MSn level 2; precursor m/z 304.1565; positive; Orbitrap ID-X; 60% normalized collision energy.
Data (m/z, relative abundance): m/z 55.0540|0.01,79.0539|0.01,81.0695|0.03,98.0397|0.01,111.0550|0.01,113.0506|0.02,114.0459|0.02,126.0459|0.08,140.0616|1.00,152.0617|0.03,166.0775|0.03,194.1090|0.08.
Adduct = [M+H]+
Formula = C15H18FN5O
Smiles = Cc1cnc(OCC2CCCN(c3ncc(F)cn3)C2)nc1
